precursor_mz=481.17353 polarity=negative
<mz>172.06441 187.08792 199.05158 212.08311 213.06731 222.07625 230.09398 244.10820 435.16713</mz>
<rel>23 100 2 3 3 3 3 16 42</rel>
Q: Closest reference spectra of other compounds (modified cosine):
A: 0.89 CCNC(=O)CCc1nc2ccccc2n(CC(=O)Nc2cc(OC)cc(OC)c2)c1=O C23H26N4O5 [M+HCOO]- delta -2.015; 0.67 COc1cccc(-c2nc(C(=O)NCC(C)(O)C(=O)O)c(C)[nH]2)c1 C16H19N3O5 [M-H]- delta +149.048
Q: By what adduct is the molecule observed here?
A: [M+HCOO]-
Q: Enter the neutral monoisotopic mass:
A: 436.1747
Q: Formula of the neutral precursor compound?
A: C23H24N4O5
Q: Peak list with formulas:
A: 435.16713 C23H23N4O5-; 230.09398 C12H12N3O2-; 187.08792 C11H11N2O-; 172.06441 C10H8N2O-
Q: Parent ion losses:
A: CH2O2 (formic acid from the adduct) to 435.16713
Q: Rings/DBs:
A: 14
Q: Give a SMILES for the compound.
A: CCOC(=O)c1cccc(NC(=O)Cn2c(=O)c(CCC(=O)NC)nc3ccccc32)c1
Q: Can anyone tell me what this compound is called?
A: ETHYL 3-(2-{3-[2-(METHYLCARBAMOYL)ETHYL]-2-OXO-1,2-DIHYDROQUINOXALIN-1-YL}ACETAMIDO)BENZOATE
Q: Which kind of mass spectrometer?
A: Orbitrap ID-X
Q: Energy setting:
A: NCE 15/20/60 merged
